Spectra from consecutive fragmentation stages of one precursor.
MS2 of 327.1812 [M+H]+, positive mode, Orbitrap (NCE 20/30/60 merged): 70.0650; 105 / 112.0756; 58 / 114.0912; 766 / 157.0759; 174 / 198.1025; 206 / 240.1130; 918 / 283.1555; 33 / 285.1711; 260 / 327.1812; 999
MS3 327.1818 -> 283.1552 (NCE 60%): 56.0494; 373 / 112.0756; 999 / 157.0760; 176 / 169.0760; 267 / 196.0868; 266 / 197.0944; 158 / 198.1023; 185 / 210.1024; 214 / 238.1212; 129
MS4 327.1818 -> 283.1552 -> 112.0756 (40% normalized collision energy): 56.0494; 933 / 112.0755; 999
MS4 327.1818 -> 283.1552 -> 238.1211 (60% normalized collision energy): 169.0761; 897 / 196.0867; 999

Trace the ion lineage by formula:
C18H23N4O2+ -(C2H4O)-> C16H19N4O+ -(C10H9N3)-> C6H10NO+
C18H23N4O2+ -(C2H4O)-> C16H19N4O+ -(C2H5O)-> C14H14N4+
formula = C18H22N4O2
smiles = CC(=O)c1c(C)nn2c3ccccc3n(CCN3CCOCC3)c12
name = 1-[2-methyl-4-(2-morpholin-4-ylethyl)-4H-pyrazolo[1,5-a]benzimidazol-3-yl]ethanone
